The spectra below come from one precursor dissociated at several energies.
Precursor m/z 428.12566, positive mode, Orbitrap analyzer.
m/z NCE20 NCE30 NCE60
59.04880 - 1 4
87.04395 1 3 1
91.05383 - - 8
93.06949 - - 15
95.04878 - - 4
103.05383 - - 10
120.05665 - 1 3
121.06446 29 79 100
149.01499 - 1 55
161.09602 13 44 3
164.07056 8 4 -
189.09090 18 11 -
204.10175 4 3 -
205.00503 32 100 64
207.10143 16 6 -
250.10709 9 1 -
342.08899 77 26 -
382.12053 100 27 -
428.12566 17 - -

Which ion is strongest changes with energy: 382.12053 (C22H21ClNO3+) at the low end, 121.06446 (C8H9O+) at the high end.
In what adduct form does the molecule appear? [M+H]+. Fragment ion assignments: 382.12053 C22H21ClNO3+; 342.08899 C19H17ClNO3+; 207.10143 C12H15O3+; 205.00503 C11H6ClO2+; 189.09090 C12H13O2+; 161.09602 C11H13O+; 149.01499 C9H6Cl+; 121.06446 C8H9O+. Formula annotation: C23H22ClNO5. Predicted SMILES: CC(C)(Oc1ccc(CCNC(=O)c2ccc(-c3ccc(Cl)cc3)o2)cc1)C(=O)O.
